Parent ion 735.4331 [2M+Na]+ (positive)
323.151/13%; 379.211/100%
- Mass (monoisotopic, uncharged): 356.2212
- State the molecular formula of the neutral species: C20H28N4O2
- How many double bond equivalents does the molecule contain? 9
- In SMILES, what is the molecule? CC(=O)Nc1ccc(CNC(=O)c2cc(C(C)C)n(C(C)(C)C)n2)cc1
- Instrument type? Bruker timsTOF Pro 2
- Which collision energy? stepped 20/40/60 eV
- CCS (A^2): 262.7
